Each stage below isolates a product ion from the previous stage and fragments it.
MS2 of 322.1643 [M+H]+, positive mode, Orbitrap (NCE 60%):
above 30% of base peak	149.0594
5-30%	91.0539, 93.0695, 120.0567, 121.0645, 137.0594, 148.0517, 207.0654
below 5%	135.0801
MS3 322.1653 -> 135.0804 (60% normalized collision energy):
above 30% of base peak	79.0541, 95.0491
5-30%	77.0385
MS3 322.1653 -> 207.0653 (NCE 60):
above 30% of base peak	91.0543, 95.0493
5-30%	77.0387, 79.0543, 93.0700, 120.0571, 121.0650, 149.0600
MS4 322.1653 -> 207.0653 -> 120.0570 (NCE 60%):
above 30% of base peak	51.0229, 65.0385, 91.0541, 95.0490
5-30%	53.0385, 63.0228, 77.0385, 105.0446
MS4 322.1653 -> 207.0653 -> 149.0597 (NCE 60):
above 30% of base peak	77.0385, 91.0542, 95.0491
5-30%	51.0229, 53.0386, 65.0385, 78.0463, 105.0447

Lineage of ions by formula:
C17H24NO5+ -(C8H13NO4)-> C9H11O+
C17H24NO5+ -(C6H13NO)-> C11H11O4+ -(C3H3O3)-> C8H8O+
C17H24NO5+ -(C6H13NO)-> C11H11O4+ -(C2H2O2)-> C9H9O2+
Deduce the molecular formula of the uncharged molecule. C17H23NO5. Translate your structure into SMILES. Cc1cc(C(=O)NC(C)C2CCCO2)cc(C)c1OCC(=O)O.
